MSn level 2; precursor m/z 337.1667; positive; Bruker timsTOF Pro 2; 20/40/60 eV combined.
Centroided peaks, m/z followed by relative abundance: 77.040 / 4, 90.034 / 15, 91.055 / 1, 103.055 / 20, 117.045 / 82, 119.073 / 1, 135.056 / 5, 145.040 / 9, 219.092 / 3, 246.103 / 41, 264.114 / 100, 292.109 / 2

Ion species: [M+H]+
Give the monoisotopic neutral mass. 336.1586
What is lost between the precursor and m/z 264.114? C3H7NO
Hallmark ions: 77.040 = phenyl
Formula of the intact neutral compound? C19H20N4O2
Resolved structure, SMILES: Cc1nc(C(=O)NC(Cc2ccccc2)C(=O)N(C)C)ccc1C#N
